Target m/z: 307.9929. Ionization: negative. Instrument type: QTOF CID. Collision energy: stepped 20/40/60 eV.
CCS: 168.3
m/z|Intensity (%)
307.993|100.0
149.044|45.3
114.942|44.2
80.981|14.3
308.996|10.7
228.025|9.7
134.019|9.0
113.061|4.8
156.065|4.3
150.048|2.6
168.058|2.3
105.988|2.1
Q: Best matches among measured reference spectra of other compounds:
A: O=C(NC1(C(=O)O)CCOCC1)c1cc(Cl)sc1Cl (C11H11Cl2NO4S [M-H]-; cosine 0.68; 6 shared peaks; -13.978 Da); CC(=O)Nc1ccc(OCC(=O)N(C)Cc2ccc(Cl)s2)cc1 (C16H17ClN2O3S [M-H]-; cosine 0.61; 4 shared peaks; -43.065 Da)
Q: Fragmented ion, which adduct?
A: [M-H]-
Q: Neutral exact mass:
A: 308.9993
Q: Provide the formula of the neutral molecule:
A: C11H13Cl2NO3S
Q: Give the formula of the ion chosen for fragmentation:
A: C11H12Cl2NO3S-
Q: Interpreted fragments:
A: 228.025 C10H11ClNOS-, 156.065 C7H10NO3-, 114.942 C4ClS-, 113.061 C6H9O2-, 80.981 C4HS-
Q: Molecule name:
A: 2-[(2,5-dichlorothiophen-3-yl)formamido]-2-methylpentanoic acid
Q: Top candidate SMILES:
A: Clc1sc(Cl)cc1C(=O)NC(C)(CCC)C(=O)O
